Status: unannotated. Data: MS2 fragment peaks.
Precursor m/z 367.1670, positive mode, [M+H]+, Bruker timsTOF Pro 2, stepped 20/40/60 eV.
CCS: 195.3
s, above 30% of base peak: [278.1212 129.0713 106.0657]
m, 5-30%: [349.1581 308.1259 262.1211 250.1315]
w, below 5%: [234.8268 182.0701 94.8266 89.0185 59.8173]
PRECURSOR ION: C21H23N2O4+
FRAGMENTS: 278.1212 C18H16NO2+, 129.0713 C10H9+, 106.0657 C7H8N+
FORMULA: C21H22N2O4
RDBE: 12
GROUPS: carboxylic acid, amide, benzene ring
SMILES: CC(=O)NCc1ccc(NC(=O)CC2(C(=O)O)Cc3ccccc3C2)cc1
NAME: 2-({[4-(acetamidomethyl)phenyl]carbamoyl}methyl)-2,3-dihydro-1H-indene-2-carboxylic acid
